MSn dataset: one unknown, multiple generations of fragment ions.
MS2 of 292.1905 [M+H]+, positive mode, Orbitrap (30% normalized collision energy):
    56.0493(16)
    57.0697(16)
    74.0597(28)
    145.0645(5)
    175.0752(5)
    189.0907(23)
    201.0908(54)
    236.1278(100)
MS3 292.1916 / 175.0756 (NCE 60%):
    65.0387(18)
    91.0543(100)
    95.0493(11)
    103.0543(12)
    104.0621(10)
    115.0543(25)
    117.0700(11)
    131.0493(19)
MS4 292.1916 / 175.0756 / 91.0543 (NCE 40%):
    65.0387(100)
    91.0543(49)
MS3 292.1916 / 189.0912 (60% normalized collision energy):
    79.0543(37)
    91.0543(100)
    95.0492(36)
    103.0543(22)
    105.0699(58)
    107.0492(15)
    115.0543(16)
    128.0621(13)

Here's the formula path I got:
C17H26NO3+, minus C6H15NO gives C11H11O2+, minus C4H4O2 gives C7H7+
C17H26NO3+, minus C5H13NO gives C12H13O2+
Molecular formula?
C17H25NO3
Proposed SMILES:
CC(C)(C)NCC(O)COc1cccc2c1CCCC2=O
What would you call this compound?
Levobunolol
